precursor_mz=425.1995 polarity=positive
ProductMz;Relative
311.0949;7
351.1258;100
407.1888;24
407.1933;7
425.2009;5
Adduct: [M+H]+
Possible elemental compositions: C20H26F2N4O4 (0.0 ppm), C25H29ClN2O2 (+1.1 ppm), C17H30ClF5N2O2 (+1.5 ppm), C10H27F3N10O3S (-4.3 ppm), C18H31F3N4S2 (-4.7 ppm); 68 CHNOPSFCl formulas within 5 ppm
Deduce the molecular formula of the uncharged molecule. C25H29ClN2O2
What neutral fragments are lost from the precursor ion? H2O (water) to 407.1888
RDB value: 12
What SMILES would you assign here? COc1ccccc1-n1nc(C2CC(C)(C)OC(C)(C)C2)cc1-c1ccc(Cl)cc1
Molecule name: Cav 2.2 blocker 1
Which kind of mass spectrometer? Orbitrap ID-X
CE: NCE 30%
